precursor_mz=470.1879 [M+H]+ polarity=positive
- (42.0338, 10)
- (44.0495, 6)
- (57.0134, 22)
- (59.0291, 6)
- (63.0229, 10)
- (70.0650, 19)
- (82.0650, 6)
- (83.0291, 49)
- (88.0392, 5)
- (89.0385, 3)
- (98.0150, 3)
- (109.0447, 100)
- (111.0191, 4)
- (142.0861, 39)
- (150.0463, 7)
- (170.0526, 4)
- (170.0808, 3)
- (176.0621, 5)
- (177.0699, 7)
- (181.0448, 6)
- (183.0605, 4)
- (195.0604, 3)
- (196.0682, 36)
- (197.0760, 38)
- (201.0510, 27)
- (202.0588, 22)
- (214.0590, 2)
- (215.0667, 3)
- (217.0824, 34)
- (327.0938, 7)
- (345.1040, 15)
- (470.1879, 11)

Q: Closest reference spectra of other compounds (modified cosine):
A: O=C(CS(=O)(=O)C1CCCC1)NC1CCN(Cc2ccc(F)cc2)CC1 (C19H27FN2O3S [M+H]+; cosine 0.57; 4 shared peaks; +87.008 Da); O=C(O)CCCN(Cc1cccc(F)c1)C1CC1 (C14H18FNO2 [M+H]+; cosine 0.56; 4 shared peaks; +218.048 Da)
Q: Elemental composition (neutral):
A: C25H25F2N3O4
Q: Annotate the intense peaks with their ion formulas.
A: 142.0861 C7H12NO2+; 109.0447 C7H6F+; 70.0650 C4H8N+
Q: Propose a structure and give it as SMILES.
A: c1(C(=O)N2CCC(C(=O)OC)CC2)cn(Cc2cccc(F)c2)nc1OCc1cccc(F)c1
Q: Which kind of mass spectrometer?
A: Orbitrap ID-X, MSn scans merged into one pseudo-MS2
Q: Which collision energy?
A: NCE 20/30/40/60 merged
